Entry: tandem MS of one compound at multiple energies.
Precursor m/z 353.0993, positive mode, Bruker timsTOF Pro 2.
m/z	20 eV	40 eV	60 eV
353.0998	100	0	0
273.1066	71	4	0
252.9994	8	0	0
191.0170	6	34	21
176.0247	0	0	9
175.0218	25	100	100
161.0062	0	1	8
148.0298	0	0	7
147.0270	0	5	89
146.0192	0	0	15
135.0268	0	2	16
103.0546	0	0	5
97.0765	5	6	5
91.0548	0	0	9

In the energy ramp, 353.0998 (C16H21N2O3S2+) starts as the base peak and 175.0218 (C10H7OS+) ends as it.
Question: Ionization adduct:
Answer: [M+H]+
Question: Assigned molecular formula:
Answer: C16H20N2O3S2
Question: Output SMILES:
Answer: CC1CN(C(=O)c2sc3ccccc3c2CS(C)(=O)=O)CCN1
